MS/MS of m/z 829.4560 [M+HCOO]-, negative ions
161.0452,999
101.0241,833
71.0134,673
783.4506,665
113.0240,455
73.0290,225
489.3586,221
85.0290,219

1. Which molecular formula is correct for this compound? C41H68O14
2. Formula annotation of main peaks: 783.4506 C41H67O14-, 161.0452 C6H9O5-, 113.0240 C5H5O3-, 101.0241 C4H5O3-, 71.0134 C3H3O2-
3. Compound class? Steroids and steroid derivatives / Steroidal glycosides
4. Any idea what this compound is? Astragaloside III
5. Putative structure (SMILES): C12C(O)CC3C4(C)CC(O)C(C5(C)CCC(C(C)(C)O)O5)C4(C)CCC34CC14CCC(OC1OCC(O)C(O)C1OC1OC(CO)C(O)C(O)C1O)C2(C)C
6. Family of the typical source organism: Fabaceae
7. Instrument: Orbitrap ID-X
8. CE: 30% (normalized)
